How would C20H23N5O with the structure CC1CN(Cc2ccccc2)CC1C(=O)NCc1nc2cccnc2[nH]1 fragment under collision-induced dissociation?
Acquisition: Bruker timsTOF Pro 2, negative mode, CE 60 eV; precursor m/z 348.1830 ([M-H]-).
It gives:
118.041,0.61 131.049,0.52 134.011,0.04 145.051,0.05 147.068,1.00
Collision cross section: 190.1
